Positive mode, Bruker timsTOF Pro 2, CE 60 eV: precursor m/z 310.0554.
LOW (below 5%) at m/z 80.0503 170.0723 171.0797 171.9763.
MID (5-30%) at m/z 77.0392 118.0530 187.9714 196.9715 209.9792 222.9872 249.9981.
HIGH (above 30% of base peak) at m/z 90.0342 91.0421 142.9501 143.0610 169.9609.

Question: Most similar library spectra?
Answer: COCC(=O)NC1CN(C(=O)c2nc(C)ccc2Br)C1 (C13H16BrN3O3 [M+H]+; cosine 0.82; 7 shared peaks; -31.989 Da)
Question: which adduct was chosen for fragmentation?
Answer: [M+H]+
Question: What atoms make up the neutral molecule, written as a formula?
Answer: C13H16BrN3O
Question: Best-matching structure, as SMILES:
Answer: n1c(C)ccc(Br)c1C(=O)N1CC2CCC2(N)C1
